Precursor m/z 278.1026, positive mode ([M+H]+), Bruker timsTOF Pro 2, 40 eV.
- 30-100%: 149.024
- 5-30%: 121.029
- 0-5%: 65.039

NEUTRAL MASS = 277.0950
CANDIDATE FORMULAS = C14H15NO5 (+1.1 ppm), C15H19NS2 (-2.1 ppm), C9H18F3NO3S (-2.3 ppm), C8H17F2NO7 (-7.2 ppm); 21 CHNOPSFCl formulas within 10 ppm
FORMULA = C14H15NO5
SMILES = O=C(O)C1CCCN(C(=O)c2cccc3c2OCO3)C1
